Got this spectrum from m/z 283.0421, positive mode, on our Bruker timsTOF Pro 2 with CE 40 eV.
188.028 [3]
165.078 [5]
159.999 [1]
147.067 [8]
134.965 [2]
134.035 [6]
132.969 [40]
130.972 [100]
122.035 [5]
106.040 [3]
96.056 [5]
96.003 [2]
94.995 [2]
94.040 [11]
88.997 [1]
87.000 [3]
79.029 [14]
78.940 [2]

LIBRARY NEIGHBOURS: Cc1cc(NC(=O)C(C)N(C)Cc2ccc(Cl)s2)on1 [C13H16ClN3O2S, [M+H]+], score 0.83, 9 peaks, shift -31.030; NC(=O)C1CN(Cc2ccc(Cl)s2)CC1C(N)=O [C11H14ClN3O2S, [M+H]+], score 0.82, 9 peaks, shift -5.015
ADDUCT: [M+H]+
CANDIDATE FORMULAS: C6H14ClF2N2O4P (+0.2 ppm), C8H11F5O3S (-0.3 ppm), C11H11ClN4OS (+2.2 ppm), C10H15ClO5S (+6.9 ppm); 51 CHNOPSFCl formulas within 10 ppm
FORMULA: C11H11ClN4OS
FRAGMENTS: 147.067 C7H7N4+; 134.035 C6H4N3O+; 130.972 C5H4ClS+; 94.040 C4H4N3+; 79.029 C4H3N2+
RDBE: 8
SMILES: CN(Cc1ccc(Cl)s1)C(=O)c1nccnc1N
